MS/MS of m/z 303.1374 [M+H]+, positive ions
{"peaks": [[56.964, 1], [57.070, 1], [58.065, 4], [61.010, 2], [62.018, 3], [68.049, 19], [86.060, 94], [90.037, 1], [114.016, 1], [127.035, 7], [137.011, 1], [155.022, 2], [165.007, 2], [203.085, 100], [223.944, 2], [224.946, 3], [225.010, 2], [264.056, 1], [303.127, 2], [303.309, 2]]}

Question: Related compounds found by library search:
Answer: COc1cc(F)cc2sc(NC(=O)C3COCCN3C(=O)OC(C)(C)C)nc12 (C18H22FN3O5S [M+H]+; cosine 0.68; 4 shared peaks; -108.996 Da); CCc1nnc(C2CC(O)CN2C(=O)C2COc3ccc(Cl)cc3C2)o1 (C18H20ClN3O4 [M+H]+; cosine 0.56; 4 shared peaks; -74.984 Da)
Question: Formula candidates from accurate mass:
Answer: C13H22N2O4S (+0.3 ppm), C16H19ClN4 (+1.0 ppm), C13H19F5O2 (-1.3 ppm), C10H23FN2O5S (-3.5 ppm); 19 CHNOPSFCl formulas within 5 ppm
Question: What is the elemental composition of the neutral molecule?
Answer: C13H22N2O4S
Question: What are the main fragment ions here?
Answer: 203.085 C8H15N2O2S+, 86.060 C4H8NO+, 68.049 C4H6N+, 62.018 C2H6S+, 58.065 C3H8N+
Question: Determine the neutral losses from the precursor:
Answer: C5H8O2 (a Boc group, as isobutene + CO2) to 203.085
Question: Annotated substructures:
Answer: amide; alcohol; carbamate; thioether; pyrrolidine
Question: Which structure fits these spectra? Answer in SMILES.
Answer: CC(C)(C)OC(=O)N1CC(O)CC1C(=O)N1CCSC1
Question: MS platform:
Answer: Orbitrap ID-X
Question: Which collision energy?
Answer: stepped or merged NCE 20/45/60
